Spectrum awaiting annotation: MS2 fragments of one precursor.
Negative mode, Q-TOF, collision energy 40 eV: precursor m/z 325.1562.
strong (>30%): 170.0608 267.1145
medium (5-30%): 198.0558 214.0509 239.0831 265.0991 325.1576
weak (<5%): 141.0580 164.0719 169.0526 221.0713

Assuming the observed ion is [M-H]-, M is 325.1562 + 1.0073 = 326.1635 Da.
Elemental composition C19H22N2O3 (+1.3 ppm, RDBE 10), picked from 39 formulas within 10 ppm.
Product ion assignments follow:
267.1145 C16H15N2O2-, loss of C3H6O
265.0991 C16H13N2O2-, loss of C3H8O
239.0831 C14H11N2O2-, loss of C5H10O
214.0509 C12H8NO3-, loss of C7H13N
198.0558 C12H8NO2-, loss of C7H13NO
170.0608 C11H8NO-, loss of C8H13NO2
169.0526 C11H7NO-, loss of C8H14NO2
141.0580 C10H7N-, loss of C9H14NO3
Answer: 3-[2-(2-hydroxypropan-2-yl)pyrrolidine-1-carbonyl]-6-phenyl-1,2-dihydropyridin-2-one; C19H22N2O3; C1(C(C)(C)O)CCCN1C(=O)c1ccc(-c2ccccc2)[nH]c1=O
